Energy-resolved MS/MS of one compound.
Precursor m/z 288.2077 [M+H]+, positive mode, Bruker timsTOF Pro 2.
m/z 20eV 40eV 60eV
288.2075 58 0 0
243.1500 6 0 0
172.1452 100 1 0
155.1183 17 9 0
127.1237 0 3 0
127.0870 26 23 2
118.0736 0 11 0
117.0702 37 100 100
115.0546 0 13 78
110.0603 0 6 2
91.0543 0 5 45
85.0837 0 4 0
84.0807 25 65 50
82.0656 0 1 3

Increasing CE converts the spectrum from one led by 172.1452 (C8H18N3O+) to one led by 117.0702 (C9H9+).
fragments	172.1452 C8H18N3O+; 155.1183 C8H15N2O+; 127.0870 C6H11N2O+; 117.0702 C9H9+; 115.0546 C9H7+; 91.0543 C7H7+; 84.0807 C5H10N+
formula	C17H25N3O
smiles	CN(C)C1CCCN(C(=O)NC2CCc3ccccc32)C1
